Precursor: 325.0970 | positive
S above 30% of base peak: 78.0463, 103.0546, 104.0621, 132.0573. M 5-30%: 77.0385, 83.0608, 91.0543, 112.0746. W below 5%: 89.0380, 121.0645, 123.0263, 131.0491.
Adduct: [M+H]+
Candidate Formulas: C13H16N4O4S (+1.5 ppm), C9H9F5N8 (+8.3 ppm), C8H14F2N8O2S (-9.6 ppm); 73 CHNOPSFCl formulas within 10 ppm
Formula: C13H16N4O4S
Fragments: 121.0645 C8H9O+; 104.0621 C8H8+; 103.0546 C8H7+; 91.0543 C7H7+; 77.0385 C6H5+
Smiles: Cc1cc(C)c(S(=O)(=O)Nc2nnn(C)c2C)cc1C(=O)O
Instrument: Bruker timsTOF Pro 2
Collision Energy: 60 eV
Ccs: 169.2
